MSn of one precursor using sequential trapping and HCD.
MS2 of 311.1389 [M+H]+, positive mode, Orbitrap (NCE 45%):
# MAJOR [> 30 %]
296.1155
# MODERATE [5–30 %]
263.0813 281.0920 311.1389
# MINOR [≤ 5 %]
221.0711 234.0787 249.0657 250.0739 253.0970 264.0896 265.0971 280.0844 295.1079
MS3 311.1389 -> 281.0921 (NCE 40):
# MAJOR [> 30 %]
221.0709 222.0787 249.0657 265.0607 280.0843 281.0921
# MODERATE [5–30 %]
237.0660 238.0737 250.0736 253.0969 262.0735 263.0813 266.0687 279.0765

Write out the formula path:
C18H19N2O3+ -(C2H6)-> C16H13N2O3+
{"formula": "C18H18N2O3", "smiles": "COc1ccc(-c2ccnc3c(OC)ccc(N)c23)cc1OC"}
